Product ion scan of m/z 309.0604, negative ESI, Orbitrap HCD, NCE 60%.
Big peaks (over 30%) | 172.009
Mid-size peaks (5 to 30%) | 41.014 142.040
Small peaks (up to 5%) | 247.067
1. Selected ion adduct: [M-H]-
2. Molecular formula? C16H11FN4S
3. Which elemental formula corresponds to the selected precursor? C16H10FN4S-
4. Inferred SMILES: Fc1ccc(CSc2nnc3c(n2)[nH]c2ccccc23)cc1
